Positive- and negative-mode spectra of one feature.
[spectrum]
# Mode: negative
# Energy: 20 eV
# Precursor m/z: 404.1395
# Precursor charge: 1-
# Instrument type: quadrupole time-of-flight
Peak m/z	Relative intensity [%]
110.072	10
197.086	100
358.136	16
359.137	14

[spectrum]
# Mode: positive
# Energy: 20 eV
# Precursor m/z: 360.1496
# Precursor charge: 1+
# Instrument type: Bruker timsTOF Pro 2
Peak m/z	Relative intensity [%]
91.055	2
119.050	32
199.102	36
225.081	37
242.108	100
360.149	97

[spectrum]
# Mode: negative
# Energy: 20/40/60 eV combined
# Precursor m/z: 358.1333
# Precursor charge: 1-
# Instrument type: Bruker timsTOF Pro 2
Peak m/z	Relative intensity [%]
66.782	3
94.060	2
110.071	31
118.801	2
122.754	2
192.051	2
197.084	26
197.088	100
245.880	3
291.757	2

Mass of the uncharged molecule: 359.1413 from 404.1395 as [M+HCOO]-; 359.1423 from 360.1496 as [M+H]+; 359.1406 from 358.1333 as [M-H]-.
Formula	C17H21N5O2S
Fragments	from the [M-H]- precursor, 197.088 C8H13N4S-; 110.071 C5H8N3-
Smiles	CCc1nsc(N2CCN(C(=O)NC3COc4ccccc43)CC2)n1
